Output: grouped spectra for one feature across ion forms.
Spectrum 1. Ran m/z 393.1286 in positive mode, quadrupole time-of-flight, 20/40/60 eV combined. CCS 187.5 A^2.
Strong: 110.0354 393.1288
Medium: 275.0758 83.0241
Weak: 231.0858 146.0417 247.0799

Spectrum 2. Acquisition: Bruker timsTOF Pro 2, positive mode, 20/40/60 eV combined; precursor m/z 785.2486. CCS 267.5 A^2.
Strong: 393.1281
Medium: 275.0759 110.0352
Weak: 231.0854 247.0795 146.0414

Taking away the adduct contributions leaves 392.1213 from 393.1286 as [M+H]+; 392.1207 from 785.2486 as [2M+H]+.
formula: C17H15F3N6O2
fragments: from the [M+H]+ precursor, 231.0858 C9H10F3N4+, 110.0354 C4H4N3O+
smiles: Cn1cnc(C(=O)N2CCC(c3nc(-c4ccccc4)no3)(C(F)(F)F)C2)n1
